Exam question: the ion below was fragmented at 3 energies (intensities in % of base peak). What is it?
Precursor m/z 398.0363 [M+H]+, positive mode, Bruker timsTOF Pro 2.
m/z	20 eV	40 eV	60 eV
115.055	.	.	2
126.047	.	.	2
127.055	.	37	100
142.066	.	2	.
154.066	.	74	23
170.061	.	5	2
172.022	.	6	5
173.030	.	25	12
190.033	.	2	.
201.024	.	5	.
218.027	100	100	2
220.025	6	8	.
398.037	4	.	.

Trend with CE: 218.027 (C11H8NO2S+) dominant early, 127.055 (C10H7+) dominant late.
fragments	218.027 C11H8NO2S+; 173.030 C10H7NS+; 154.066 C11H8N+; 127.055 C10H7+
formula	C19H12ClN3O3S
smiles	O=S1(=O)c2cccc3cccc(c23)N1Cc1nc(-c2ccc(Cl)cc2)no1
